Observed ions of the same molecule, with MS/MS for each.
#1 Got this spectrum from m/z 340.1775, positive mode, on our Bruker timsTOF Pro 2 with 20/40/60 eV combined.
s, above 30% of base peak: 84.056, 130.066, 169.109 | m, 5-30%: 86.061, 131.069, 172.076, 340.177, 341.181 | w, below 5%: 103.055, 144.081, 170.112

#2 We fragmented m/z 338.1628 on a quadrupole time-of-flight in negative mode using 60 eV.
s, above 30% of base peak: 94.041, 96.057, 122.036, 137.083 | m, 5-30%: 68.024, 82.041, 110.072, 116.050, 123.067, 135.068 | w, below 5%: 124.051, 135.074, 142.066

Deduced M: 339.1702 from 340.1775 as [M+H]+, 339.1701 from 338.1628 as [M-H]-.
formula	C18H21N5O2
fragments	from the [M-H]- precursor, 137.083 C6H9N4-; 122.036 C5H4N3O-; 96.057 C4H6N3-; 94.041 C4H4N3-; 82.041 C3H4N3-
smiles	Cn1ncnc1C1COCCN1C(=O)CCc1ccc2[nH]ccc2c1
